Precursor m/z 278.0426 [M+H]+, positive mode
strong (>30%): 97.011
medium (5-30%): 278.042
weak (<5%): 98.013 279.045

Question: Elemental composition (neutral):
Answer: C12H11N3OS2
Question: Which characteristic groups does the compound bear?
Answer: thiophene
Question: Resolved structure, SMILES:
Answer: c1cc(CNc2nnc(Cc3ccsc3)o2)cs1
Question: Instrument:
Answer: Bruker timsTOF Pro 2
Question: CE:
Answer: 20 eV
